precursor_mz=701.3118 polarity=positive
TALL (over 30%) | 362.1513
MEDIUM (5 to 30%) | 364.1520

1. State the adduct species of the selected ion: [2M+Na]+
2. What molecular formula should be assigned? C16H25N3O3S
3. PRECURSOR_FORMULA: C32H50N6NaO6S2+
4. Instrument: Bruker timsTOF Pro 2
5. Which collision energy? 20 eV
6. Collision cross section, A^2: 275.1
